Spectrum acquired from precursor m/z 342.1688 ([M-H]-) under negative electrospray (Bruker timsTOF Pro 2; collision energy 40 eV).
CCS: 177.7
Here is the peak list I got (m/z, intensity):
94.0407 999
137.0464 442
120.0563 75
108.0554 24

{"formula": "C16H21N7O2", "smiles": "Cc1nn(C)c(C)c1C1C(Nc2cncc(C(N)=O)n2)CC(=O)N1C"}
